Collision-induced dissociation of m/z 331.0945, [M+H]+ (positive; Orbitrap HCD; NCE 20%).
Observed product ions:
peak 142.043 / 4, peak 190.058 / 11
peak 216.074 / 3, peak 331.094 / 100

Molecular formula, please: C12H13F3N6S. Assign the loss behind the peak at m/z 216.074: C3H5N3S. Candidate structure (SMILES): Cc1nnc(N2CCN(c3cc(C(F)(F)F)ncn3)CC2)s1.
